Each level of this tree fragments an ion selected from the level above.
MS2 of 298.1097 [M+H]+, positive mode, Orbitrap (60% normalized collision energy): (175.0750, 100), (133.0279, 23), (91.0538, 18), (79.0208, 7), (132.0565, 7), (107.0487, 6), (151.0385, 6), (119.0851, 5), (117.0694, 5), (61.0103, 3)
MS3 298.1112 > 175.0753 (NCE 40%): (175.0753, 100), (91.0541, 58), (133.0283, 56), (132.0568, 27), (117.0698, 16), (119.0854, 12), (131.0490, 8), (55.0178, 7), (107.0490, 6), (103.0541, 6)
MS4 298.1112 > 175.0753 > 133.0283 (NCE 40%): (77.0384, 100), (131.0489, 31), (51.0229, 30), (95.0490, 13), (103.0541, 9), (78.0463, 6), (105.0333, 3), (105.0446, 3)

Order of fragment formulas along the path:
C14H20NO4S+ -(C3H9NO2S)-> C11H11O2+ -(C3H6)-> C8H5O2+
{"formula": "C14H19NO4S", "smiles": "CC(C)S(=O)(=O)NC(=O)c1ccc2c(c1)C(C)(C)CO2"}
